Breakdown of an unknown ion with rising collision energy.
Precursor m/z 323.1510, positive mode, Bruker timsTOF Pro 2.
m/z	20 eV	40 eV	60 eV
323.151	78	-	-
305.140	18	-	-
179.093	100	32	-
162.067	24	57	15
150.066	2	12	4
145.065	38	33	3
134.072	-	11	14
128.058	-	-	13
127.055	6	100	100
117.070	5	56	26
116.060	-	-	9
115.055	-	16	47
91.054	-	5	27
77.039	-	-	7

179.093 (C8H11N4O+) rules the low-energy spectrum, and 127.055 (C10H7+) rules the high-energy one.
Adduct	[M+H]+
Formula	C18H18N4O2
Smiles	O=C(NCCc1nnc(-c2ccco2)[nH]1)C1CC1c1ccccc1
